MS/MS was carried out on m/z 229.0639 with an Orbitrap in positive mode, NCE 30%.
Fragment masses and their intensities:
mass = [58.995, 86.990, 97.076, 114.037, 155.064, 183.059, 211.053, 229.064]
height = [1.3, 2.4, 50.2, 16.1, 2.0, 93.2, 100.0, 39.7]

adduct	[M+H]+
formula	C9H12N2O3S
smiles	N1=C(N2CCCC2)SC(CC(=O)O)C1=O
